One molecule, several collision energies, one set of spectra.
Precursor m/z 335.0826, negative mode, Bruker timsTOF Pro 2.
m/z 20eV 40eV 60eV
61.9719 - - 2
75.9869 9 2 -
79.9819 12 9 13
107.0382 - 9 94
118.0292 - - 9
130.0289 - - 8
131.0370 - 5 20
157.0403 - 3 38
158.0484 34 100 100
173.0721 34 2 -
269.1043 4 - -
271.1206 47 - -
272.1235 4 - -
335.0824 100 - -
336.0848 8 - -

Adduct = [M-H]-
Fragments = 173.0721 C10H9N2O-; 79.9819 H2NO2S-
Formula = C14H16N4O4S
Smiles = COc1ccc(-n2ccc(C(=O)N3CC(S(N)(=O)=O)C3)n2)cc1
